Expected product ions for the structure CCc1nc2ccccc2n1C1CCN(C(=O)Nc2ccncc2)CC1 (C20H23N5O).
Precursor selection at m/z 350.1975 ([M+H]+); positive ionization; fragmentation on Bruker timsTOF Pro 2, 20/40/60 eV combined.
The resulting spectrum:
84.0814	8
121.0405	90
132.0693	6
133.0402	2
147.0926	51
204.1139	9
230.1657	8
350.1986	100
Collision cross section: 191.2
